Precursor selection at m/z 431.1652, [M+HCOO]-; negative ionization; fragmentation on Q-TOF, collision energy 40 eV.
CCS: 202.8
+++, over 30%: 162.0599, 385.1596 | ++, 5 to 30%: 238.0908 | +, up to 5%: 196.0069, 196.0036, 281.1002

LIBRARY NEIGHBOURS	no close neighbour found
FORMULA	C21H26N2O3S
NEUTRAL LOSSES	CH2O2 (formic acid from the adduct) to 385.1596
NAME	3-(azepane-1-sulfonyl)-N-(2-phenylethyl)benzamide
SMILES	O=C(NCCc1ccccc1)c1cccc(S(=O)(=O)N2CCCCCC2)c1
